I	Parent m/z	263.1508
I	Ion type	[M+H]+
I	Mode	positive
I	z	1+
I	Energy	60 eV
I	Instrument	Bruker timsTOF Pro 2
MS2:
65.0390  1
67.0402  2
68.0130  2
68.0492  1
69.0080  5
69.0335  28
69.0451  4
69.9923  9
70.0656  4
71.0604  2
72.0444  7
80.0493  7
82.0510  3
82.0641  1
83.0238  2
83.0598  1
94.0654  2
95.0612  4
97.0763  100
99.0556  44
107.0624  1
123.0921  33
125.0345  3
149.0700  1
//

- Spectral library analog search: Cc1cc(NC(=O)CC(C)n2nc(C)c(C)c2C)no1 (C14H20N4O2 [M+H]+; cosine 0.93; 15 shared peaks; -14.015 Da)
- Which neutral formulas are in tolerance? C13H18N4O2 (+2.1 ppm), C10H19FN4O3 (-2.3 ppm), C13H26OS2 (+3.9 ppm), C11H23N2O3P (-4.2 ppm), C12H22O6 (+7.2 ppm); 8 CHNOPSFCl formulas within 10 ppm
- Which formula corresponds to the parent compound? C13H18N4O2
- Main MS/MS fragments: 123.0921 C7H11N2+, 99.0556 C4H7N2O+, 97.0763 C5H9N2+, 95.0612 C5H7N2+, 80.0493 C5H6N+, 70.0656 C4H8N+, 69.0451 C3H5N2+, 69.0335 C4H5O+
- Translate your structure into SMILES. o1nc(NC(=O)CC(C)n2nc(C)cc2C)cc1C
